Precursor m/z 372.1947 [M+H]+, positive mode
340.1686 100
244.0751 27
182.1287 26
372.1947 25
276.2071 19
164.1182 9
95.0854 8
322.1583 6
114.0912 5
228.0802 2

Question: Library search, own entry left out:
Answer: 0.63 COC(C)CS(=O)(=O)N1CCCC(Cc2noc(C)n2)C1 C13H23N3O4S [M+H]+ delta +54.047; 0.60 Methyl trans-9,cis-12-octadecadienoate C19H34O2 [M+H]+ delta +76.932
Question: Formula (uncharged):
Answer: C17H29N3O4S
Question: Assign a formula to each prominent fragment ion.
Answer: 340.1686 C16H26N3O3S+; 322.1583 C16H24N3O2S+; 244.0751 C9H14N3O3S+; 182.1287 C9H16N3O+; 164.1182 C9H14N3+; 114.0912 C6H12NO+; 95.0854 C7H11+
Question: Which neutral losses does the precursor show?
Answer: CH4O (methanol) to 340.1686
Question: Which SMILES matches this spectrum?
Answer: COC1(CS(=O)(=O)NC2CC(Cn3cccn3)CC2O)CCCCC1
Question: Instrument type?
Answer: Orbitrap ID-X
Question: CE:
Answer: NCE 15
